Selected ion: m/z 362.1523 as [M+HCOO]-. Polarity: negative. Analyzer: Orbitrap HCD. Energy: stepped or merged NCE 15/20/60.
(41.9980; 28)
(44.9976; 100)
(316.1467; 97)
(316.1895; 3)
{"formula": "C17H20FN3O2", "fragments": "316.1467 C17H19FN3O2-; 41.9980 CNO-", "groups": "amide, benzene ring, aryl fluoride", "smiles": "Cc1noc(C2(NC(=O)Cc3ccc(F)cc3)CCCCC2)n1"}
